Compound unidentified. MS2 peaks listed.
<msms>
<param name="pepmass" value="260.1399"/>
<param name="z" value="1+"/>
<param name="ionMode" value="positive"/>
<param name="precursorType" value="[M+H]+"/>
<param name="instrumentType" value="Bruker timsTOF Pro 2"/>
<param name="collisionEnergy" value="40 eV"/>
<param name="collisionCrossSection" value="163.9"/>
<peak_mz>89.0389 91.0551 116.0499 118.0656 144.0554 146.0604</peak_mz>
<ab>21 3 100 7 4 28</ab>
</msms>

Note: [M+H]+ assumed; M = 260.1399 - 1.0073 = 259.1326 Da.
Got 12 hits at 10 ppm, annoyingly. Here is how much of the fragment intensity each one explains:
C7H17N9S -0.5 ppm, 15%
C14H17N3O2 +2.1 ppm, 100%
C11H18FN3O3 -2.3 ppm, 2%
C9H18ClN7 +5.4 ppm, 19%
C7H14FN9O +8.1 ppm, 100%
Rather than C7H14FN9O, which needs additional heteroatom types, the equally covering C14H17N3O2 is selected (+2.1 ppm, RDBE 8).
Candidate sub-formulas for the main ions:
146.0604 C9H8NO+, loss of C5H10N2O
118.0656 C8H8N+, loss of C6H10N2O2
116.0499 C8H6N+, loss of C6H12N2O2
91.0551 C7H7+, loss of C7H11N3O2; benzyl/tropylium
89.0389 C7H5+, loss of C7H13N3O2
Compound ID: 4-methoxy-3-[(5-oxo-1,4-diazepan-1-yl)methyl]benzonitrile; molecular formula C14H17N3O2; SMILES COc1ccc(C#N)cc1CN1CCNC(=O)CC1
